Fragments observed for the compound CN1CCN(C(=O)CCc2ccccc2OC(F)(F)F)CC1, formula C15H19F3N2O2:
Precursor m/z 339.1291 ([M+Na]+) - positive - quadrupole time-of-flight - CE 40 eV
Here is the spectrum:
m/z: 68.0500 | intensity: 5 | annotation: C4H6N+; m/z: 109.0450 | intensity: 16; m/z: 110.0720 | intensity: 26 | annotation: C7H10O+; m/z: 120.0555 | intensity: 3 | annotation: C6H9NaO+; m/z: 122.0715 | intensity: 98 | annotation: C8H10O+; m/z: 123.0676 | intensity: 24 | annotation: C7H9NO+; m/z: 137.0829 | intensity: 52 | annotation: C8H11NO+; m/z: 138.0907 | intensity: 21 | annotation: C8H12NO+; m/z: 150.1032 | intensity: 18; m/z: 151.0996 | intensity: 11 | annotation: C9H13NO+; m/z: 165.1139 | intensity: 16 | annotation: C10H15NO+; m/z: 173.0064 | intensity: 3; m/z: 282.0688 | intensity: 3; m/z: 311.0983 | intensity: 100 | annotation: C13H15F3N2NaO2+; m/z: 339.1307 | intensity: 12 | annotation: C15H19F3N2NaO2+
